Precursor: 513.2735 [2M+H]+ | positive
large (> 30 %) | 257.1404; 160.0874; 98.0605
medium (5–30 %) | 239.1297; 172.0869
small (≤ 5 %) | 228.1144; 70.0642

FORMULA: C14H16N4O
FRAGMENTS: 257.1404 C14H17N4O+; 160.0874 C9H10N3+; 98.0605 C5H8NO+
SMILES: O=C(Nc1cccc(-c2cc[nH]n2)c1)C1CCNC1
NAME: N-[3-(1H-pyrazol-3-yl)phenyl]pyrrolidine-3-carboxamide
INSTRUMENT: Bruker timsTOF Pro 2
COLLISION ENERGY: 40 eV
CCS: 234.4
